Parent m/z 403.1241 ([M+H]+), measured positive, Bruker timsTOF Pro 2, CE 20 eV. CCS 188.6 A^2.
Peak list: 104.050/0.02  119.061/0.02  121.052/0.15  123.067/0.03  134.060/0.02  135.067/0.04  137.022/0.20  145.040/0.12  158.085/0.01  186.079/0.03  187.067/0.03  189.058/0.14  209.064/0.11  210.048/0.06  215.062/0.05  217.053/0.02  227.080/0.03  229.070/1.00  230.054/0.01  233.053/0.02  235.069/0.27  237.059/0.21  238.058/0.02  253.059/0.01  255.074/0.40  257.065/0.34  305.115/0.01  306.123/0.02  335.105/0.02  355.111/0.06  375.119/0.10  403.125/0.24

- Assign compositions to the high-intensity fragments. 255.074 C12H10F3N2O+; 235.069 C12H9F2N2O+; 145.040 C8H5N2O+
- Neutral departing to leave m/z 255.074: C5H4N6
- Which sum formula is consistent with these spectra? C17H13F3N8O
- Structure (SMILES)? c1ccccc1-c1noc(C2(C(F)(F)F)CCN(c3nccn4nnnc34)C2)n1
